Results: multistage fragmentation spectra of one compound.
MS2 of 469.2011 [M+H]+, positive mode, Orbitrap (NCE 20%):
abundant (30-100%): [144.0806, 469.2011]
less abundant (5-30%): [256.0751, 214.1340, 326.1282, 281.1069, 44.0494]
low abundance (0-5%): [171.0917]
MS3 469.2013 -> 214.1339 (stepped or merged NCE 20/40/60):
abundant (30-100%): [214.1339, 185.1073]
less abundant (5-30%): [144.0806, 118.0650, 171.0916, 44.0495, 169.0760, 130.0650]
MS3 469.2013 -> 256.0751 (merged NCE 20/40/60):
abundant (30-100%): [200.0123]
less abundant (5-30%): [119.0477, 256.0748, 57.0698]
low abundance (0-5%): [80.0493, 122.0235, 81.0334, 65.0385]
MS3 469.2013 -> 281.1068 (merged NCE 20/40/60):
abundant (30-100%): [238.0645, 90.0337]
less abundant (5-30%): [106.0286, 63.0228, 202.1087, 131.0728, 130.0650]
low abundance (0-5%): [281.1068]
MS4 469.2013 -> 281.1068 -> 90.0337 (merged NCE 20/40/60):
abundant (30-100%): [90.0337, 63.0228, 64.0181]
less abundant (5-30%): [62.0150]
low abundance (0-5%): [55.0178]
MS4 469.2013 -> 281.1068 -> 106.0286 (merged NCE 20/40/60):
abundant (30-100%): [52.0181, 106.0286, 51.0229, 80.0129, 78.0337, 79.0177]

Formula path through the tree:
C23H29N6O3S+ -(C10H13N3O3S)-> C13H16N3+
C23H29N6O3S+ -(C11H12N2O)-> C12H17N4O2S+
FORMULA: C23H28N6O3S
SMILES: CCC(C)n1nnc2cc(S(=O)(=O)N(C)CC(=O)NCCc3c[nH]c4ccccc34)ccc21
